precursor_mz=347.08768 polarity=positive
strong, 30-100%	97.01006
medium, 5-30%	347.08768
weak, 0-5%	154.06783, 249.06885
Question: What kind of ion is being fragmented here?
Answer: [M+H]+
Question: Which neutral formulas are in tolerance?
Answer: C9H20ClN4O6P (-1.4 ppm), C17H18N2O2S2 (-1.6 ppm), C9H20ClFN6OS2 (-2.5 ppm), C19H19ClO2S (+2.8 ppm), C17H10N6O3 (-3.0 ppm); 56 CHNOPSFCl formulas within 5 ppm
Question: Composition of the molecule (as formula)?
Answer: C17H18N2O2S2
Question: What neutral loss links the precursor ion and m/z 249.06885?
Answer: C5H6S
Question: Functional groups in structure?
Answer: sulfonamide; benzene ring; pyridine; thiophene
Question: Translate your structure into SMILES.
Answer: CCCN(Cc1ccsc1)S(=O)(=O)c1cccc2cccnc12
Question: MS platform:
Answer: Orbitrap ID-X
Question: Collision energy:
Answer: 20% (normalized)
